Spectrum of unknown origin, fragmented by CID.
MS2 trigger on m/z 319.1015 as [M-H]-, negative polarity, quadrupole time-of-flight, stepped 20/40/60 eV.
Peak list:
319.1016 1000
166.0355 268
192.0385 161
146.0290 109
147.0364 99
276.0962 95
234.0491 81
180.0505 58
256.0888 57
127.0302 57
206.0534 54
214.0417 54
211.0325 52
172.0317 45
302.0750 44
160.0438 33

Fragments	276.0962 C14H12F2N3O-, 192.0385 C9H4F2N3-, 166.0355 C8H4F2N2-, 147.0364 C8H4FN2-, 146.0290 C8H3FN2-
Neutral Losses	CHNO (isocyanic acid) to 276.0962
Formula	C15H14F2N4O2
Groups	amide, benzene ring, pyrrolidine, imidazole
Smiles	NC(=O)C12CC(CN1C(=O)c1ccc3[nH]c(C(F)F)nc3c1)C2
